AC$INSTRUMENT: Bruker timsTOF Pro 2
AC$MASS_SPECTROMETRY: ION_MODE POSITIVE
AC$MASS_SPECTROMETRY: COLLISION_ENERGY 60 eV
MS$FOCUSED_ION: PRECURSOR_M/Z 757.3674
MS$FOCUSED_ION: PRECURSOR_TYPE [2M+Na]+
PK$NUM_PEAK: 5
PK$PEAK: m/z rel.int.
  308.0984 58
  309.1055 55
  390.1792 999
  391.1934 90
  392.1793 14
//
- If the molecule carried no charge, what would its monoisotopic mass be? 367.1896
- Elemental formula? C21H25N3O3
- Label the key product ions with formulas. 390.1792 C21H25N3NaO3+
